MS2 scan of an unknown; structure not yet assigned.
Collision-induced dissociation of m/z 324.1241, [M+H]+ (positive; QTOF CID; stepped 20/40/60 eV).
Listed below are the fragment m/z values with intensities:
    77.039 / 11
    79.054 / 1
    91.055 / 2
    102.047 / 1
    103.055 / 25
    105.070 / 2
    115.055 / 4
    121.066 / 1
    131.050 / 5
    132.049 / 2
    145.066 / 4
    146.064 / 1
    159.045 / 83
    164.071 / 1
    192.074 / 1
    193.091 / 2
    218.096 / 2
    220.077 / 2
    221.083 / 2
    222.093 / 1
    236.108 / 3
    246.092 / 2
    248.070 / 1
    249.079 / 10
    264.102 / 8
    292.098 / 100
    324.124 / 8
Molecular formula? C19H17NO4
Groups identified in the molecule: ester; amide; methoxy; benzene ring; furan
Structure, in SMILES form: COC(=O)c1ccc(C)c(NC(=O)c2oc3ccccc3c2C)c1
What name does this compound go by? methyl 4-methyl-3-(3-methyl-1-benzofuran-2-amido)benzoate
